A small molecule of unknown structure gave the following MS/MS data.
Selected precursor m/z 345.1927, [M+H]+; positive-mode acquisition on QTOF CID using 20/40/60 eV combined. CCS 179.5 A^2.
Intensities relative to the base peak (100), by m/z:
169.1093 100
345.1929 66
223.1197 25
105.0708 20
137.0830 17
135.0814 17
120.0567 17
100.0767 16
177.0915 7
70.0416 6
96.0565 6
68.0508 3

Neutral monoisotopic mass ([M+H]+): 345.1927 - 1.0073 = 344.1854 Da
Exam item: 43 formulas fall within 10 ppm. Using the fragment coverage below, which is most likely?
C11H24N10OS -0.3 ppm, 100%
C18H24N4O3 +1.7 ppm, 100%
C14H20N10O +9.5 ppm, 100%
Coverage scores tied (C18H24N4O3, C14H20N10O); formula set to C18H24N4O3 (+1.7 ppm, RDBE 9).
Candidate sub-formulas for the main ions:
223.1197 C10H15N4O2+, loss of C8H10O
169.1093 C7H13N4O+, loss of C11H12O2
137.0830 C6H9N4+, loss of C12H16O3
135.0814 C9H11O+, loss of C9H14N4O2
120.0567 C6H6N3+, loss of C12H19NO3
105.0708 C8H9+, loss of C10H16N4O3
100.0767 C5H10NO+, loss of C13H15N3O2
Assign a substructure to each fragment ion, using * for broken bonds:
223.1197 *CCC(=O)N1CC(OC)CC1c1ncn[nH]1
169.1093 *N1CC(OC)CC1c1ncn[nH]1
137.0830 *C1CC(c2ncn[nH]2)N(*)C1
135.0814 *COc1ccc(C)cc1C
Top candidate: 3-(2,4-dimethylphenoxy)-1-[(2S,4R)-4-methoxy-2-(1H-1,2,4-triazol-5-yl)pyrrolidin-1-yl]propan-1-one, C18H24N4O3, SMILES COC1CC(c2ncn[nH]2)N(C(=O)CCOc2ccc(C)cc2C)C1
